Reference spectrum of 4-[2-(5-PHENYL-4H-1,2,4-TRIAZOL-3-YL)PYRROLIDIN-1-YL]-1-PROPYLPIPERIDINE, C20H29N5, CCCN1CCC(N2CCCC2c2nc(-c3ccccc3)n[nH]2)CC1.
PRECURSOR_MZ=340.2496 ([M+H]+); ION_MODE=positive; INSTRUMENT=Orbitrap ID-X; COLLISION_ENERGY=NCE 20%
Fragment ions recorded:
340.250   100 = C20H30N5+; 195.186   50 = C12H23N2+; 126.128   80 = C8H16N+; 124.112   7 = C8H14N+; 110.096   3 = C7H12N+
